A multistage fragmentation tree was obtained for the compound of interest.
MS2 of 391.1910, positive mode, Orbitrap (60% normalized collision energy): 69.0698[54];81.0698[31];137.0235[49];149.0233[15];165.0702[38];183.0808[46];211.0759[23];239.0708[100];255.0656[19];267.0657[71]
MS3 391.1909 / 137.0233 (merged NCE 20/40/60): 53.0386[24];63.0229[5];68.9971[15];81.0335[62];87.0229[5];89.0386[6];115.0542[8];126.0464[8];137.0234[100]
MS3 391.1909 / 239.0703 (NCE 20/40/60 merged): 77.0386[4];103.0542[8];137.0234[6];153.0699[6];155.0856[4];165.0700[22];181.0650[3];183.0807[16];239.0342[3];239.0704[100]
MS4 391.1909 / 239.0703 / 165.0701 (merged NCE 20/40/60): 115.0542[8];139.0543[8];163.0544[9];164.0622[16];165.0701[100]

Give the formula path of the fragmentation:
C25H27O4+, minus C10H16O gives C15H11O3+
Precursor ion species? [M+H]+. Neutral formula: C25H26O4. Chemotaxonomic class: Phenylpropanoids and polyketides > Isoflavonoids > Isoflav-2-enes. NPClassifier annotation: Shikimates and Phenylpropanoids > Isoflavonoids > Isoflavones. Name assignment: Corylifol A. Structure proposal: CC(C)=CCCC(C)=CCc1cc(-c2coc3cc(O)ccc3c2=O)ccc1O.
